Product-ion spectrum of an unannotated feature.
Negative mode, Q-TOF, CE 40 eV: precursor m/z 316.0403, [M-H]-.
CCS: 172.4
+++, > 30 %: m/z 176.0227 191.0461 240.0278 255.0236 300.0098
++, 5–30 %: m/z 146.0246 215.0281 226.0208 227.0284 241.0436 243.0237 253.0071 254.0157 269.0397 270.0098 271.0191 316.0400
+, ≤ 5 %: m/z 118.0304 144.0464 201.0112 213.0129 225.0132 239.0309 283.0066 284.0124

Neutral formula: C14H11N3O4S. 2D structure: COc1cc(Cc2nc3ccsc3c(=O)[nH]2)ccc1[N+](=O)[O-].
